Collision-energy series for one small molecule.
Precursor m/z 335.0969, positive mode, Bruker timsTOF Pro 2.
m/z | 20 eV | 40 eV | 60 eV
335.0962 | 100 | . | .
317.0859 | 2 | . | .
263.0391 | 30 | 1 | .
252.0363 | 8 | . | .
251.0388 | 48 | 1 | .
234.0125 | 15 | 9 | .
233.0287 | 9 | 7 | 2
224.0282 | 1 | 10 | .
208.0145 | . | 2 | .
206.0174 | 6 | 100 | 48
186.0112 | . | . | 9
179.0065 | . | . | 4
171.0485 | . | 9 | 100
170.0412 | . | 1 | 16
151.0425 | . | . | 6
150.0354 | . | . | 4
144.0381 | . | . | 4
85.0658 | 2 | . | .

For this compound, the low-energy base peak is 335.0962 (C17H17ClFN2O2+) and the high-energy base peak is 171.0485 (C11H6FN+).
Adduct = [M+H]+
Fragments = 263.0391 C13H9ClFN2O+, 251.0388 C12H9ClFN2O+, 234.0125 C12H6ClFNO+, 206.0174 C11H6ClFN+, 171.0485 C11H6FN+, 170.0412 C11H5FN+
Formula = C17H16ClFN2O2
Smiles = O=C(NC1CCOCC1)c1ccc(-c2c(F)cccc2Cl)cn1
Name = 5-(2-chloro-6-fluorophenyl)-N-(oxan-4-yl)pyridine-2-carboxamide
